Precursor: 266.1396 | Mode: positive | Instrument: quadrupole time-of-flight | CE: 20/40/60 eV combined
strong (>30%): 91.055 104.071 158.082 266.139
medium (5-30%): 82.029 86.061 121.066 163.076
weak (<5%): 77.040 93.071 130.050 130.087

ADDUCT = [M+H]+
NEUTRAL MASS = 265.1314
FORMULA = C14H19NO4
GROUPS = amide; alcohol; benzene ring
SMILES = c1ccc(OCCC(=O)N2CC(O)(CO)C2)cc1C
